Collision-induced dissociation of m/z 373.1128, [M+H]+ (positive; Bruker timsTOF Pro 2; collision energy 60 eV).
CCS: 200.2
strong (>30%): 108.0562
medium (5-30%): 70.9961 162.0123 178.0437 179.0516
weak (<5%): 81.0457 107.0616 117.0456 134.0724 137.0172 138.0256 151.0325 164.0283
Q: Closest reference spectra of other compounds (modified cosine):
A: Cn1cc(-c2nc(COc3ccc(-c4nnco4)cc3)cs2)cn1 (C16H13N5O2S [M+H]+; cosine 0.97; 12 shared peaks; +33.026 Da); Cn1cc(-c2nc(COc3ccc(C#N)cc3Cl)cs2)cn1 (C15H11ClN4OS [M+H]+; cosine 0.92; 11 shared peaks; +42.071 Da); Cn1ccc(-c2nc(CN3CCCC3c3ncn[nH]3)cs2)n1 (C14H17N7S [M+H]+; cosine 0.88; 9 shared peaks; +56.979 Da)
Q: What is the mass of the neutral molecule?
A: 372.1045
Q: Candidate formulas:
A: C13H18ClFN8S (+2.0 ppm), C21H16N4OS (+2.8 ppm), C14H26Cl2N2O3S (+3.8 ppm); 129 CHNOPSFCl formulas within 10 ppm
Q: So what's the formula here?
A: C21H16N4OS
Q: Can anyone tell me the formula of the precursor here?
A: C21H17N4OS+
Q: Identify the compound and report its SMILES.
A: Cn1cc(-c2nc(COc3ccc(-c4ccc(C#N)cc4)cc3)cs2)cn1
Q: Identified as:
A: 4'-{[2-(1-methyl-1H-pyrazol-4-yl)-1,3-thiazol-4-yl]methoxy}-[1,1'-biphenyl]-4-carbonitrile
